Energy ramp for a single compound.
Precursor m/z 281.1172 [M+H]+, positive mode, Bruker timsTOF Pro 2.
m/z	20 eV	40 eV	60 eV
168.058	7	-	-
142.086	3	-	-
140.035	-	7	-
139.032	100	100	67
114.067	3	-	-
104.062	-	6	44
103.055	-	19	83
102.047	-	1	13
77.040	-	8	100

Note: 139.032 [C8H8Cl+] is the top peak at low CE, replaced by 77.040 [C6H5+] once the energy is high.
1. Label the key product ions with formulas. 139.032 C8H8Cl+; 104.062 C8H8+; 103.055 C8H7+; 102.047 C8H6+; 77.040 C6H5+
2. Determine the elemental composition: C13H17ClN4O
3. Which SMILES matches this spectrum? Cc1ccc(CNCc2nc(N(C)C)no2)cc1Cl
